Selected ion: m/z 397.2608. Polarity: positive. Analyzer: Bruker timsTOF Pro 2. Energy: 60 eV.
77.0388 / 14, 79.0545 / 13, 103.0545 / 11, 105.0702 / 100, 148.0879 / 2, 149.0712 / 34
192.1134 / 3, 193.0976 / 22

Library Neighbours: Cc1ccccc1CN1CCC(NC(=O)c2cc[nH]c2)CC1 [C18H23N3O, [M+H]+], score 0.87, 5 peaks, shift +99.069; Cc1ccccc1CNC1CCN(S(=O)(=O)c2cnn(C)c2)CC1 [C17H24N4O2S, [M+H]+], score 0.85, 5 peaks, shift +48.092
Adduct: [M+H]+
Neutral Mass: 396.2525
Formula: C23H32N4O2
Fragments: 193.0976 C10H13N2O2+; 192.1134 C10H14N3O+; 149.0712 C8H9N2O+; 105.0702 C8H9+; 103.0545 C8H7+; 79.0545 C6H7+; 77.0388 C6H5+
Diagnostic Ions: 77.0388 = phenyl
Smiles: Cc1ccccc1CN1CCCN(C(=O)c2nn(C)c3c2CC(C)OC3C)CC1
